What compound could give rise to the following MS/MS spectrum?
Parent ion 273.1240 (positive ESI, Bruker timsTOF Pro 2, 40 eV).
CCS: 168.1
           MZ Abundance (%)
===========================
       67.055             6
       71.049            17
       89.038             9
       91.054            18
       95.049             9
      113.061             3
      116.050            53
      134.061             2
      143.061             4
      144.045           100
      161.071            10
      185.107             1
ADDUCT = [M+H]+
NEUTRAL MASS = 272.1161
PRECURSOR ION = C15H17N2O3+
FRAGMENTS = 161.071 C9H9N2O+, 144.045 C9H6NO+, 116.050 C8H6N+, 95.049 C6H7O+, 91.054 C7H7+, 89.038 C7H5+, 71.049 C4H7O+, 67.055 C5H7+
DIAGNOSTIC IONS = 91.054 = benzyl/tropylium
FORMULA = C15H16N2O3
RDBE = 9
GROUPS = carboxylic acid; amide; nitrile; benzene ring
SMILES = N#CCc1ccc(C(=O)NC(CC(=O)O)C2CC2)cc1
